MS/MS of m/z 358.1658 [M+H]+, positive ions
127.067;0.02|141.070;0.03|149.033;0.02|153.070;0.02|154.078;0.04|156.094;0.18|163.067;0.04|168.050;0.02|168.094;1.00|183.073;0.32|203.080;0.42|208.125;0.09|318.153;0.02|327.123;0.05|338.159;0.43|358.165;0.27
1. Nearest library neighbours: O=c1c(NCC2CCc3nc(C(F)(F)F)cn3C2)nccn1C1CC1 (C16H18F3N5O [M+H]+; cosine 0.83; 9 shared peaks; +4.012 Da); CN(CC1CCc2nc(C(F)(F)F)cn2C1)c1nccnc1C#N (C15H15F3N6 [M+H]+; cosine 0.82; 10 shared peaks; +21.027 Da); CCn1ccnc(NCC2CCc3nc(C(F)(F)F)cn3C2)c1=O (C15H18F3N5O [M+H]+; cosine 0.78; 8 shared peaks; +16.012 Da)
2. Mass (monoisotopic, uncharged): 357.1577
3. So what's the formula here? C16H19F4N5
4. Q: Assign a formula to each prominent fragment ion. 338.159 C16H19F3N5+, 203.080 C9H10F3N2+, 168.094 C8H11FN3+
5. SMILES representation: CCc1ncnc(N(C)CC2CCc3nc(C(F)(F)F)cn3C2)c1F
6. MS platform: Bruker timsTOF Pro 2
7. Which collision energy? 40 eV
8. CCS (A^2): 168.2
